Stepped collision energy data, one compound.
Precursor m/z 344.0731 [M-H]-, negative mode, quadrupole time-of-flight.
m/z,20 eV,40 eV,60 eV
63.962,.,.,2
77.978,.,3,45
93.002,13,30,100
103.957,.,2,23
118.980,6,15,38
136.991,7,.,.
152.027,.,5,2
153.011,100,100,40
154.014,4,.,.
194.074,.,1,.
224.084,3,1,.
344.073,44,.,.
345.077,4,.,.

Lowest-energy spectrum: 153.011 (C8H6ClO-) on top. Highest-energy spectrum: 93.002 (C2H5O2S-) on top.
Question: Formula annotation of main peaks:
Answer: 153.011 C8H6ClO-; 118.980 C3H3O3S-; 103.957 C2O3S-; 93.002 C2H5O2S-; 77.978 CH2O2S-
Question: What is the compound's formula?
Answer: C15H20ClNO4S
Question: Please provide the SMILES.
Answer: CC1(C)COC(c2cccc(Cl)c2)CN1C(=O)CS(C)(=O)=O
Question: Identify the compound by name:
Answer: 1-[2-(3-chlorophenyl)-5,5-dimethylmorpholin-4-yl]-2-methanesulfonylethan-1-one
